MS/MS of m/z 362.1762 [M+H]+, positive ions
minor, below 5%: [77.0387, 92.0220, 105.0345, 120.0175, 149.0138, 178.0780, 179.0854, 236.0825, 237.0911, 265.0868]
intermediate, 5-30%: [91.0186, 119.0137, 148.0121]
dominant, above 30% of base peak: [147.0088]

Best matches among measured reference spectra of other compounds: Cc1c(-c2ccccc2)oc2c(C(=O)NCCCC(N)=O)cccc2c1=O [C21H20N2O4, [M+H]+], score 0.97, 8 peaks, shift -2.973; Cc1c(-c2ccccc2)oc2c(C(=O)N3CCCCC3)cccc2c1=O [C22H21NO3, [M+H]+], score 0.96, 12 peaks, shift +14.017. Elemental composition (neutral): C23H23NO3. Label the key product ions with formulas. 91.0186 C6H3O+. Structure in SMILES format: Cc1c(-c2ccccc2)oc2c(C(=O)N3CCC(C)CC3)cccc2c1=O. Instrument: Bruker timsTOF Pro 2. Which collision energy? 60 eV. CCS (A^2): 186.3.
